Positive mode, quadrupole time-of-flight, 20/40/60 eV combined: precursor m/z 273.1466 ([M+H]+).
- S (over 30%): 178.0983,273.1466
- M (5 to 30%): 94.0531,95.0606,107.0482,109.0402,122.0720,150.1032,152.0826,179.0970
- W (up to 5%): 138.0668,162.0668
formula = C13H16N6O
name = 4-methoxy-2-[4-(pyridazin-4-yl)piperazin-1-yl]pyrimidine
smiles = COc1ccnc(N2CCN(c3ccnnc3)CC2)n1
